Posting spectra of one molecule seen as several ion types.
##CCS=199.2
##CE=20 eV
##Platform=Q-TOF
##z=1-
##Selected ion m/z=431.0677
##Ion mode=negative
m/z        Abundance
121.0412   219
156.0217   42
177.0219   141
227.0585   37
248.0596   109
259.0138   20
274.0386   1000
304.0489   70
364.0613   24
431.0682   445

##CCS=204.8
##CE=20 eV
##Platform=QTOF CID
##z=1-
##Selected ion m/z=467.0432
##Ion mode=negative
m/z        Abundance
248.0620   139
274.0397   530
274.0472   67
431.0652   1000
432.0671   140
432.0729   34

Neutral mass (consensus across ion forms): 432.0750 from 431.0677 as [M-H]-, 432.0738 from 467.0432 as [M+Cl]-
Question: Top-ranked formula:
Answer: C20H18Cl2N4O3
Question: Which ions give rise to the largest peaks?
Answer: from the [M+Cl]- precursor, 432.0729 C20H18Cl2N4O3-; 431.0652 C20H17Cl2N4O3-; 274.0397 C13H9ClN3O2-
Question: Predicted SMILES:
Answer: COc1ccc(Cl)cc1NC(=O)CN(C)C(=O)c1cnn(-c2cccc(Cl)c2)c1
Question: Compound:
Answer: N-(5-chloro-2-methoxyphenyl)-2-{1-[1-(3-chlorophenyl)-1H-pyrazol-4-yl]-N-methylformamido}acetamide
